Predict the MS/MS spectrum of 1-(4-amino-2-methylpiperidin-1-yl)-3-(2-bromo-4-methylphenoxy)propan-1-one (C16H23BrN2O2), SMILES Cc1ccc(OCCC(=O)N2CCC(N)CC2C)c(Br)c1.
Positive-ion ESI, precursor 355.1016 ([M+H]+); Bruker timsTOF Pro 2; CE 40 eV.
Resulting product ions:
240.9867 / 18 = C10H10BrO2+, 198.9757 / 66 = C8H8BrO+, 170.9819 / 8 = C7H8Br+, 169.1344 / 8 = C9H17N2O+, 162.0686 / 27 = C10H10O2+, 134.0369 / 12, 120.0574 / 11 = C8H8O+, 98.0971 / 100 = C6H12N+
CCS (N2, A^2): 176.9
